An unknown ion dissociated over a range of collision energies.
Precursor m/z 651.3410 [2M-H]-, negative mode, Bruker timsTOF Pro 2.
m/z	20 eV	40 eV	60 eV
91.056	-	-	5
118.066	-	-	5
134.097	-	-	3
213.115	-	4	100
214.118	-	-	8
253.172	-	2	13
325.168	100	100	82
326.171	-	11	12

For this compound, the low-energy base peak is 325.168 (C18H21N4O2-) and the high-energy base peak is 213.115 (C12H13N4-).
Formula: C18H22N4O2
Name: 3-{[3-(3-methylcyclobutyl)-3H,4H,5H,6H,7H-[1,2,3]triazolo[4,5-c]pyridin-5-yl]methyl}benzoic acid
Smiles: CC1CC(n2nnc3c2CN(Cc2cccc(C(=O)O)c2)CC3)C1
